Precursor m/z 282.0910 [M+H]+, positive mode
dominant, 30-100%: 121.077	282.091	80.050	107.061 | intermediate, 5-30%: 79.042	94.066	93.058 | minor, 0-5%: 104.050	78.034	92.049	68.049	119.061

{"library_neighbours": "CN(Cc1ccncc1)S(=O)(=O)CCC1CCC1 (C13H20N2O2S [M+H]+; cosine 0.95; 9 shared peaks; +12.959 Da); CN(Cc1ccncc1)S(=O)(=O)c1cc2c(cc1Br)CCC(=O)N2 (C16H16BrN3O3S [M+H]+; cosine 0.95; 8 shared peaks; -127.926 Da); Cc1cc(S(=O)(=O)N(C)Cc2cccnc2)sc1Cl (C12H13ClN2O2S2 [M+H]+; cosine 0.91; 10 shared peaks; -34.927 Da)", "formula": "C12H15N3O3S", "fragments": "121.077 C7H9N2+; 107.061 C6H7N2+; 104.050 C7H6N+; 94.066 C6H8N+; 93.058 C6H7N+; 80.050 C5H6N+; 79.042 C5H5N+", "smiles": "Cc1noc(C)c1S(=O)(=O)N(C)Cc1ccncc1", "instrument": "Bruker timsTOF Pro 2", "collision_energy": "stepped 20/40/60 eV", "ccs": "165.6"}
